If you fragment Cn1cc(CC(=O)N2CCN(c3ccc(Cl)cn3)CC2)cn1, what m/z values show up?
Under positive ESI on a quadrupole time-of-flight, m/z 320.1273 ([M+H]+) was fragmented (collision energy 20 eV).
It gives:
+++ [above 30% of base peak]: [198.080	320.128]
++ [5-30%]: [95.061	155.038]
+ [below 5%]: [166.098	196.065]
CCS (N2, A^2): 166.2
